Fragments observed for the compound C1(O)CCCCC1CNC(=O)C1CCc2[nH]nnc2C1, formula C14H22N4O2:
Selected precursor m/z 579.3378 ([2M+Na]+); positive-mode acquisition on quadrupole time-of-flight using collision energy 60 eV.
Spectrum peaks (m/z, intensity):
STRONG [above 30% of base peak] at m/z 91.0546 / 301.1629.
MEDIUM [5-30%] at m/z 149.1396.
